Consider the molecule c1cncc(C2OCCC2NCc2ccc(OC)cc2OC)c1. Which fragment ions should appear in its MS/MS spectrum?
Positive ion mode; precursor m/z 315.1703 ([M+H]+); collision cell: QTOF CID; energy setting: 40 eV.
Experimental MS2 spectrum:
77.0399; 37 (C6H5+) | 91.0554; 108 (C7H7+) | 110.0610; 133 (C6H8NO+) | 121.0657; 672 (C8H9O+) | 150.0926; 20 (C9H12NO+) | 151.0762; 1000 (C9H11O2+)
